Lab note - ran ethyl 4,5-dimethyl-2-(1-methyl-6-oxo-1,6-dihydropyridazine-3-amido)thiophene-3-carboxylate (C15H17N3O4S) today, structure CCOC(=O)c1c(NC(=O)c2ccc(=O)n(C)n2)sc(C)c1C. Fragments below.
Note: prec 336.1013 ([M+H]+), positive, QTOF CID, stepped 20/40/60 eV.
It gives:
strong (>30%): 290.0598 180.0120
medium (5-30%): 292.0590 152.0170 137.0344 336.1016
weak (<5%): 124.0213 97.0108 134.0070 182.0071 92.0494 65.0386 80.0485
